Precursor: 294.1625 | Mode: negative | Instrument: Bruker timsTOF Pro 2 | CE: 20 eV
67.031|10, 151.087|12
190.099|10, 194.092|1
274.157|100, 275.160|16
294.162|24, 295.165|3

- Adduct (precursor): [M-H]-
- Which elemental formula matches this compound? C15H22FN3O2
- Deduced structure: c1cnn(C2CCOCC2)c1C(=O)NC1CCCCC1F
